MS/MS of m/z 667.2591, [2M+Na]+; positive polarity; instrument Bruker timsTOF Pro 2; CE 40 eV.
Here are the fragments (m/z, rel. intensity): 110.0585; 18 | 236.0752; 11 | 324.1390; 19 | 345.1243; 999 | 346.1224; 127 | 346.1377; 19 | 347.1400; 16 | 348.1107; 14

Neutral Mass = 322.1351
Precursor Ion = C32H44N4NaO6S2+
Fragments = 345.1243 C16H22N2NaO3S+
Formula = C16H22N2O3S
Rdbe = 7
Groups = sulfonamide; benzene ring
Smiles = Cc1nc(C)c(CNS(=O)(=O)c2ccc(C(C)(C)C)cc2)o1
